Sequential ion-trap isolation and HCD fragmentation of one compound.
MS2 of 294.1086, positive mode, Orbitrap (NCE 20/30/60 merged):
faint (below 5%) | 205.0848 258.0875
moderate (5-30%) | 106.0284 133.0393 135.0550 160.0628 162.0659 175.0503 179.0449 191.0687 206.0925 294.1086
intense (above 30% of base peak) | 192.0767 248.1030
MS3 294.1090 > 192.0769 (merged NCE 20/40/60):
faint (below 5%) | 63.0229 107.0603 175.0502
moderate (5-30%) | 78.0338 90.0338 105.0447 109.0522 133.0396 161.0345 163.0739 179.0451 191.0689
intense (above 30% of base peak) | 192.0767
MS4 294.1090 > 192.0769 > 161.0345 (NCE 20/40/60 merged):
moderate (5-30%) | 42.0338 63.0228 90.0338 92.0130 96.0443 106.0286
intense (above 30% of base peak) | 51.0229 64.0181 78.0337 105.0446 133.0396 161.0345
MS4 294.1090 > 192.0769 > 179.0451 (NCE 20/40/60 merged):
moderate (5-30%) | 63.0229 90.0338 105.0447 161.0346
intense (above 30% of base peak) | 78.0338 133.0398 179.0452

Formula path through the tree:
C13H16N3O5+ -(C4H6O3)-> C9H10N3O2+ -(CH5N)-> C8H5N2O2+
{"adduct": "[M+H]+", "formula": "C13H15N3O5", "smiles": "Cc1cc(C(=O)NCC(C)(O)C(=O)O)c2c(C)noc2n1"}
